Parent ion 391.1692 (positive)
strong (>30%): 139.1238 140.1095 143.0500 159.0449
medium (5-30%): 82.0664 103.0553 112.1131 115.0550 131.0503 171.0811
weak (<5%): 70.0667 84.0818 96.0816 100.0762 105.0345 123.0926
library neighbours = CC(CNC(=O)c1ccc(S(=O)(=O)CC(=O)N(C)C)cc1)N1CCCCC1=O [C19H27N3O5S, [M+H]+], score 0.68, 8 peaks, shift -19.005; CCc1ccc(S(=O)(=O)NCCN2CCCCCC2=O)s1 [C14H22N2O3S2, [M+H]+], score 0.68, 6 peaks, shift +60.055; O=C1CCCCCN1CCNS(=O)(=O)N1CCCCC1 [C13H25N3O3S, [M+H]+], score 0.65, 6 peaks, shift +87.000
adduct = [M+H]+
formula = C20H26N2O4S
rdbe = 9
smiles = C(NS(=O)(=O)c1ccc(OCC)c2ccccc12)C(C)N1CCCCC1=O
instrument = Bruker timsTOF Pro 2
collision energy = 60 eV
ccs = 194.6
